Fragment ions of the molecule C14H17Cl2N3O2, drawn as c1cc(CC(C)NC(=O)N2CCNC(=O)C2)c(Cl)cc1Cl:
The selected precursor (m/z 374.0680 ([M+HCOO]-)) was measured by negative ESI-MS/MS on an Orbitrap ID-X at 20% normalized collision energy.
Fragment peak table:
44.9978   100%
158.9773   17% C7H5Cl2-
168.0777   36% C7H10N3O2-
328.0630   15% C14H16Cl2N3O2-
